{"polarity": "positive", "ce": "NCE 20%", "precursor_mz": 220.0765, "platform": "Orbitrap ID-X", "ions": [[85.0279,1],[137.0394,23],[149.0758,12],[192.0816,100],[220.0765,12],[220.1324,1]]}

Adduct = [M+H-H2O]+
Formula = C12H12FNO3
Smiles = Cc1ccc(F)c(C(=O)NC2(C(=O)O)CC2)c1
